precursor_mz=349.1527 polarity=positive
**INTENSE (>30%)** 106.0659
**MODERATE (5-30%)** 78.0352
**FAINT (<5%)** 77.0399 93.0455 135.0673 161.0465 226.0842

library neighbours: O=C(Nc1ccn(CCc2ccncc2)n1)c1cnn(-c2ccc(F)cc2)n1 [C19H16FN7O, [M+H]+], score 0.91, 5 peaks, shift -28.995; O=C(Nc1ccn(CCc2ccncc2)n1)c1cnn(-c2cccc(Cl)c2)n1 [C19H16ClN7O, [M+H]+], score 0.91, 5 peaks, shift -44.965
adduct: [M+H]+
formula: C17H16N8O
fragments: 226.0842 C10H8N7+; 135.0673 C6H7N4+; 106.0659 C7H8N+; 78.0352 C5H4N+
smiles: Cc1ccnc2nc(C(=O)Nc3ccn(CCc4ccccn4)n3)nn12
instrument: Bruker timsTOF Pro 2
collision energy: 60 eV
ccs: 183.9
